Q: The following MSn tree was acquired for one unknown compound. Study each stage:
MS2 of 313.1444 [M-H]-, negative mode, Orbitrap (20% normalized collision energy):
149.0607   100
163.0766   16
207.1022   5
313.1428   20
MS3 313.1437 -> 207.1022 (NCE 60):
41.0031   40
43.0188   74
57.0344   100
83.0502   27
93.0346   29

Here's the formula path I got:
C19H21O4- -(C7H6O)-> C12H15O3-
Provide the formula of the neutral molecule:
C19H22O4
Identify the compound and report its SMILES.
O=C(CCc1ccc(O)cc1)CC(O)CCc1ccc(O)cc1
Structure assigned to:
Platyphyllonol
Which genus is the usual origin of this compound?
Alnus
